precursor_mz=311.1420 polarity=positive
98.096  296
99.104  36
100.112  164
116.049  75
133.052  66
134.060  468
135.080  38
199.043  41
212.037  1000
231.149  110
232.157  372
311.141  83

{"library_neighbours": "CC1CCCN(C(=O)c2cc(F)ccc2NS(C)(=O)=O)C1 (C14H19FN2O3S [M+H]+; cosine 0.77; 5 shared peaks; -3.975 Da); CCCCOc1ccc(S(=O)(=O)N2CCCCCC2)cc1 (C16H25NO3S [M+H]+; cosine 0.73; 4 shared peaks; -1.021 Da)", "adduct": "[M+H]+", "formula": "C15H22N2O3S", "precursor_ion": "C15H23N2O3S+", "smiles": "CC1CCN(C(=O)c2ccccc2N(C)S(C)(=O)=O)CC1", "instrument": "Orbitrap ID-X", "collision_energy": "NCE 30"}
